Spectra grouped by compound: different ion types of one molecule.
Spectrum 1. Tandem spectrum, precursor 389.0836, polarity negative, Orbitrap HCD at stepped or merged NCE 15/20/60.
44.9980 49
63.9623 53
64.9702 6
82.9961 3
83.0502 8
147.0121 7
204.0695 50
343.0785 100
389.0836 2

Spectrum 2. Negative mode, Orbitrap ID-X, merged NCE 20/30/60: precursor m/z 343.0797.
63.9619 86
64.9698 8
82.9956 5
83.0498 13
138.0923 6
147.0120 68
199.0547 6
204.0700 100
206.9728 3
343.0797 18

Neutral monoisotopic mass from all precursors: 344.0854 from 389.0836 as [M+HCOO]-; 344.0870 from 343.0797 as [M-H]-.
formula: C14H20N2O4S2
fragments: from the [M+HCOO]- precursor, 343.0785 C14H19N2O4S2-, 204.0695 C8H14NO3S-, 147.0121 C5H7O3S-, 83.0502 C5H7O-, 63.9623 O2S-
smiles: O=C(NCc1cccs1)N1CCOC2(CCS(=O)(=O)CC2)C1
